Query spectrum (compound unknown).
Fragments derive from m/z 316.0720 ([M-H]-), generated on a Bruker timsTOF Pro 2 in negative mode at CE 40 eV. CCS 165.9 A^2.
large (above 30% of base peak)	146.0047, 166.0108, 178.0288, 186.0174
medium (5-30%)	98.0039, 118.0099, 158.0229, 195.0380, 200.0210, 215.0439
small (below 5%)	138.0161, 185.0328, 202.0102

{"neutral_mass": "317.0787", "precursor_ion": "C13H10F4N3O2-", "fragments": "186.0174 C8H3F3NO-; 178.0288 C7H4F4N-; 166.0108 C8H2F2NO-", "formula": "C13H11F4N3O2", "rdbe": "8", "groups": "amide; nitrile; benzene ring; trifluoromethyl; aryl fluoride", "smiles": "CN(CCC#N)C(=O)C(=O)Nc1cc(C(F)(F)F)ccc1F", "name": "N-(2-cyanoethyl)-N'-[2-fluoro-5-(trifluoromethyl)phenyl]-N-methylethanediamide"}
